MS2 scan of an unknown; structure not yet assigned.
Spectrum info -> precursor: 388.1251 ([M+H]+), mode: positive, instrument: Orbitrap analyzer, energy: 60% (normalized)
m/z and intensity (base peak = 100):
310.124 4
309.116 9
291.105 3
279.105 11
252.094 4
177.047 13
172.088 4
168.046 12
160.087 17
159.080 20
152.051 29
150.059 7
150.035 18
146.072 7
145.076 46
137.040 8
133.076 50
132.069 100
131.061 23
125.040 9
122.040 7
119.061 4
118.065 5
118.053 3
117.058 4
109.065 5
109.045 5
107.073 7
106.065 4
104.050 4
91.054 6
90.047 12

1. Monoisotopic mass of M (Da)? 387.1165
2. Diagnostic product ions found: 109.045 = fluorobenzyl; 91.054 = benzyl/tropylium
3. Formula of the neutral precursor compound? C18H18FN5O2S
4. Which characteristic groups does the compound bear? methoxy; aniline nitrogen; benzene ring; aryl fluoride
5. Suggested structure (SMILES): COc1cc(F)ccc1-c1ncnc(Nc2cccc(CS(C)(=N)=O)c2)n1
6. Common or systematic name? Atuveciclib
